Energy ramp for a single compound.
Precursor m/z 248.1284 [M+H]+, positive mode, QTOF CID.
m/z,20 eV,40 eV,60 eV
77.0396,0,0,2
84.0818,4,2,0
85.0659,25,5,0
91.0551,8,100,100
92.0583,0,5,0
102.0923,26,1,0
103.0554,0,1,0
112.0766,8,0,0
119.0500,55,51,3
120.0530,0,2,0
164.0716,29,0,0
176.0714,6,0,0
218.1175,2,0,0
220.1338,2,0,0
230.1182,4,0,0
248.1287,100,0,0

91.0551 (C7H7+) becomes the base peak at high energy, while 248.1287 (C14H18NO3+) holds that role at low energy.
Write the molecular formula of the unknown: C14H17NO3. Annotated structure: c12ccccc1OC(C(=O)NCC1CCCO1)C2.
